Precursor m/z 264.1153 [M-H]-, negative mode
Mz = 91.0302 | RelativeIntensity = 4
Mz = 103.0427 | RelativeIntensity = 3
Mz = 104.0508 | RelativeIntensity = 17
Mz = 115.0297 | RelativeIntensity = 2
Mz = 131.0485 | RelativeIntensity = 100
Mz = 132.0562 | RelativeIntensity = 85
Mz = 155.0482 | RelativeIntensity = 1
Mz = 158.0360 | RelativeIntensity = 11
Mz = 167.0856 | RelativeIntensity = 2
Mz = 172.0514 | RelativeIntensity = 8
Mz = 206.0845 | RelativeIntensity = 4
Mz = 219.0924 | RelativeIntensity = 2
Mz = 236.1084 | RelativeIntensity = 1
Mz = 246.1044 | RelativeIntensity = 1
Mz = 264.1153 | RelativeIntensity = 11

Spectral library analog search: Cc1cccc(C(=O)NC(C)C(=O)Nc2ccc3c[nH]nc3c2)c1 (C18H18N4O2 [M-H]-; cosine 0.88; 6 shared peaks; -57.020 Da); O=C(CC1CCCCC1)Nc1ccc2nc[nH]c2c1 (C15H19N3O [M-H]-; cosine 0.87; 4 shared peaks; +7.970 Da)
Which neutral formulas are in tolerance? C13H16FN3O2 (-0.3 ppm), C8H17ClFN7 (+2.9 ppm), C16H15N3O (+4.0 ppm), C12H21ClFNO2 (-7.2 ppm), C9H12FN9 (+9.8 ppm); 13 CHNOPSFCl formulas within 10 ppm
Formula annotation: C16H15N3O
Give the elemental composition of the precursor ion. C16H14N3O-
What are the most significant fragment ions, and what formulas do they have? 158.0360 C8H4N3O-, 132.0562 C7H6N3-, 131.0485 C9H7O-
Molecular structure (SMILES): O=C(CCc1ccccc1)Nc1cccc2cn[nH]c12
Instrument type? Bruker timsTOF Pro 2
Energy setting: 40 eV
CCS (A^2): 167.2
